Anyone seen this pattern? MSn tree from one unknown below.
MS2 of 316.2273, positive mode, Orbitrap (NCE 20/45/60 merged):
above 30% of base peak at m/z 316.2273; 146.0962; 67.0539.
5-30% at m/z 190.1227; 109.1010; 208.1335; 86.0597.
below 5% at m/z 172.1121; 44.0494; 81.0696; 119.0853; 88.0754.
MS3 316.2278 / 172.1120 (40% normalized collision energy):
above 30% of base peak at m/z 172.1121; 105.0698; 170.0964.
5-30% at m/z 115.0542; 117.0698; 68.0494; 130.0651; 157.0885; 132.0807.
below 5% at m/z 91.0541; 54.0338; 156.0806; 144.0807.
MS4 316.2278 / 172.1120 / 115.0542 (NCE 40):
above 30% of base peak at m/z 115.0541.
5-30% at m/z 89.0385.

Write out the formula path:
C20H30NO2+, minus C8H16O2 gives C12H14N+, minus C3H7N gives C9H7+
1. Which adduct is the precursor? [M+H]+
2. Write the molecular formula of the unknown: C20H29NO2
3. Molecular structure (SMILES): OC(COCC1CC2CCC1C2)CN1CCc2ccccc2C1
